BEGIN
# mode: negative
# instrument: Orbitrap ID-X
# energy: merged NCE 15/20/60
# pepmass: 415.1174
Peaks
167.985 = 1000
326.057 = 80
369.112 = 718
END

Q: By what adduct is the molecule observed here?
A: [M+HCOO]-
Q: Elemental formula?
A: C19H19ClN4O2
Q: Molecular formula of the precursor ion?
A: C20H20ClN4O4-
Q: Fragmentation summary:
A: 369.112 C19H18ClN4O2-; 167.985 C7H3ClNO2-
Q: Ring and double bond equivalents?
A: 12
Q: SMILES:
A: CCCOc1ccc(NC(=O)c2cncc(-c3cnn(C)c3)c2)cc1Cl
